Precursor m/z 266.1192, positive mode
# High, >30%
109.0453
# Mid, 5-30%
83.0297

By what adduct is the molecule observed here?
[M+H]+
Exact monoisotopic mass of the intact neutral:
265.1114
Which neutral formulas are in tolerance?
C14H16FNO3 (+1.9 ppm), C11H21Cl2N3 (+2.5 ppm), C14H19NO2S (-6.5 ppm), C12H13F2N5 (-7.5 ppm); 17 CHNOPSFCl formulas within 10 ppm
What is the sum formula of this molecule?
C14H16FNO3
What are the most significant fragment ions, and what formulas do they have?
109.0453 C7H6F+
Compound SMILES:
CC(Cc1ccccc1F)NC(=O)C1(C(=O)O)CC1
Compound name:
1-{[1-(2-fluorophenyl)propan-2-yl]carbamoyl}cyclopropane-1-carboxylic acid
Instrument:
Bruker timsTOF Pro 2
Energy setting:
60 eV
CCS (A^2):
154.3
